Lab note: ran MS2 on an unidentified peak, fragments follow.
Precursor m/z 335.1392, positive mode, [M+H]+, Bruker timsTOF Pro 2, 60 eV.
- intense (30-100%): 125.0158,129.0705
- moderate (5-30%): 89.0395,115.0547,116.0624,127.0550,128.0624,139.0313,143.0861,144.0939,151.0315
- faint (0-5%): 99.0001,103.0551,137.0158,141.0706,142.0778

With [M+H]+ as the ion type, we get M = 335.1392 - 1.0073 = 334.1319.
Elemental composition C15H19ClN6O (+3.1 ppm, RDBE 9), picked from 66 formulas within 10 ppm.
Top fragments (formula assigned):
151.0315 C9H8Cl+, loss of C6H12N6O
144.0939 C11H12+, loss of C4H8ClN6O
129.0705 C10H9+, loss of C5H11ClN6O
128.0624 C10H8+, loss of C5H12ClN6O
125.0158 C7H6Cl+, loss of C8H14N6O; chlorobenzyl
116.0624 C9H8+, loss of C6H12ClN6O
115.0547 C9H7+, loss of C6H13ClN6O
These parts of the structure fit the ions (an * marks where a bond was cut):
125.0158 *C(*)c1cccc(Cl)c1
Solution: 4-(3-chlorophenyl)-N-[(2-methyl-2H-1,2,3,4-tetrazol-5-yl)methyl]piperidine-1-carboxamide (C15H19ClN6O), SMILES Cn1nnc(CNC(=O)N2CCC(c3cccc(Cl)c3)CC2)n1.
